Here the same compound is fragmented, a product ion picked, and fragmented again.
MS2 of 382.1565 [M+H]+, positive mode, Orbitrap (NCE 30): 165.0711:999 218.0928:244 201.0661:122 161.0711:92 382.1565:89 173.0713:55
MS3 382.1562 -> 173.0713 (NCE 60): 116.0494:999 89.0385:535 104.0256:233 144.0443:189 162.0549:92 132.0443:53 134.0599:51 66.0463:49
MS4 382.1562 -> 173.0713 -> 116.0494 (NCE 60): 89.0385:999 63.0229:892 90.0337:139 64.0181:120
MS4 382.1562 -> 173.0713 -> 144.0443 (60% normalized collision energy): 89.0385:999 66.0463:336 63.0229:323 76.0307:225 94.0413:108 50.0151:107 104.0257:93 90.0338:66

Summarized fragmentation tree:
C21H21FN3O3+ -(C11H12FNO2)-> C10H9N2O+ -(C2H3NO)-> C8H6N+
C21H21FN3O3+ -(C11H12FNO2)-> C10H9N2O+ -(CH3N)-> C9H6NO+
State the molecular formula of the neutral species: C21H20FN3O3. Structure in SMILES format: Fc1cc2c(cc1OC)C(NC(=O)Cn1c(C)nc3ccccc3c1=O)CC2.
